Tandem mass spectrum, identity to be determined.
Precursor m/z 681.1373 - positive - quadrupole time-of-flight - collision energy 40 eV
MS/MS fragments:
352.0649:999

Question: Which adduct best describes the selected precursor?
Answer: [2M+Na]+
Question: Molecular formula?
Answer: C14H19NO4S2
Question: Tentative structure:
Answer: COC(=O)c1scc(C)c1S(=O)(=O)N1CC2C(C1)C2(C)C
Question: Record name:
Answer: methyl 3-({6,6-dimethyl-3-azabicyclo[3.1.0]hexan-3-yl}sulfonyl)-4-methylthiophene-2-carboxylate
